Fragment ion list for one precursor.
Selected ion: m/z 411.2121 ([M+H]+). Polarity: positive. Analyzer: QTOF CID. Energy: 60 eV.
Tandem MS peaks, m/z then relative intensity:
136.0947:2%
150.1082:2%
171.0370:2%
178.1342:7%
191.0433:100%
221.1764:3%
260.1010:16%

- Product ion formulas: 260.1010 C11H13F3N3O+; 221.1764 C12H21N4+; 191.0433 C7H6F3N2O+; 178.1342 C10H16N3+
- Label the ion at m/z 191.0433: C7H6F3N2O+
- m/z 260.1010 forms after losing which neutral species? C8H13N3
- Give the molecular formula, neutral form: C19H25F3N6O
- Top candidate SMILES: Cc1cc(N2CCN(C(=O)c3cn(CC(F)(F)F)nc3C)CC2)nc(C(C)C)n1
